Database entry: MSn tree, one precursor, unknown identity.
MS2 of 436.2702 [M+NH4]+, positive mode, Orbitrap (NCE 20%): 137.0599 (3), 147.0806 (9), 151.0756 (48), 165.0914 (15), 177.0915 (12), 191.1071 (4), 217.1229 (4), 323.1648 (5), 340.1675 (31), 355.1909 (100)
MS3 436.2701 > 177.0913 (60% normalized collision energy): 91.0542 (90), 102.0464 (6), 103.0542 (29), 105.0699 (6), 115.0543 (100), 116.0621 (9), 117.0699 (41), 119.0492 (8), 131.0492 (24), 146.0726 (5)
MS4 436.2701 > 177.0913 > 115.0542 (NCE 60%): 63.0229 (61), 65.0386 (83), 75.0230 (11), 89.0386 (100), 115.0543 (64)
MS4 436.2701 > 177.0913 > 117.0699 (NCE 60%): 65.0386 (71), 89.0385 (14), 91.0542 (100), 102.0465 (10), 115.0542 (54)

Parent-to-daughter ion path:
C24H38NO6+ -(C13H25NO4)-> C11H13O2+ -(C2H6O2)-> C9H7+
C24H38NO6+ -(C13H25NO4)-> C11H13O2+ -(C2H4O2)-> C9H9+
Q: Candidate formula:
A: C24H34O6
Q: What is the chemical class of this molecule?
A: Lignans, neolignans and related compounds > Dibenzylbutane lignans
Q: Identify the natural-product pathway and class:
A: Shikimates and Phenylpropanoids; Lignans; Dibenzylbutane lignans
Q: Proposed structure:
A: COCC(Cc1ccc(OC)c(OC)c1)C(COC)Cc1ccc(OC)c(OC)c1
Q: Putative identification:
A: Phyllanthin
Q: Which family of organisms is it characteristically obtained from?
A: Phyllanthaceae
